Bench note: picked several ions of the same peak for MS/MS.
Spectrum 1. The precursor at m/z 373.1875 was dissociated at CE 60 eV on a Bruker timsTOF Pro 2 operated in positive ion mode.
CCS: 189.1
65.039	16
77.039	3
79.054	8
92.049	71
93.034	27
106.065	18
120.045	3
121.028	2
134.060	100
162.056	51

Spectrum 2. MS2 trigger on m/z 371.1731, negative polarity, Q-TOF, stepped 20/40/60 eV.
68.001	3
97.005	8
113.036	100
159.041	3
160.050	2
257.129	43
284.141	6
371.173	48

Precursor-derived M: 372.1802 from 373.1875 as [M+H]+; 372.1804 from 371.1731 as [M-H]-.
Which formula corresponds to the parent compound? C19H24N4O4
What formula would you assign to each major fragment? from the [M-H]- precursor, 284.141 C16H18N3O2-; 257.129 C15H17N2O2-; 113.036 C4H5N2O2-; 97.005 C3HN2O2-; 68.001 C2N2O-
Any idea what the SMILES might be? COCc1nc(C2CCCCCN2C(=O)c2cccc(NC(C)=O)c2)no1
